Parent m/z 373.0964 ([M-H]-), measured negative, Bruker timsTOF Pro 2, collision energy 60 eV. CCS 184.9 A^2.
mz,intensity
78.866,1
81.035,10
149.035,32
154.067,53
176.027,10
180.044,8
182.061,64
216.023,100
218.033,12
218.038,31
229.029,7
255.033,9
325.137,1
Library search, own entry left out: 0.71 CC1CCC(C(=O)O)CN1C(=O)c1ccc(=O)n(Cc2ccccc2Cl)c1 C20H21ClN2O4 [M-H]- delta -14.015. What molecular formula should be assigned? C19H19ClN2O4. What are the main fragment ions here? 218.038 C12H9ClNO-, 216.023 C12H7ClNO-, 182.061 C12H8NO-, 154.067 C11H8N-, 149.035 C7H5N2O2-. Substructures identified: carboxylic acid, amide, benzene ring, pyridine, pyrrolidine, aryl chloride. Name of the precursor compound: 1-{1-[(2-chlorophenyl)methyl]-6-oxo-1,6-dihydropyridine-3-carbonyl}-3-methylpyrrolidine-3-carboxylic acid. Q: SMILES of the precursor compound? CC1(C(=O)O)CCN(C(=O)c2ccc(=O)n(Cc3ccccc3Cl)c2)C1.
